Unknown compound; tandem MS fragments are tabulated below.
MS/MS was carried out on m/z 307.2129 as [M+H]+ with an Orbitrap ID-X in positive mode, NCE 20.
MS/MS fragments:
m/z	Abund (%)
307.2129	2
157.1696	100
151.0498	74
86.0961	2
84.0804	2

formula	C16H26N4O2
groups	tertiary amine, urea, pyridine, pyrrolidine
smiles	N(CC)(CC)CC1CCN(C(=O)Nc2ccn(C)c(=O)c2)C1
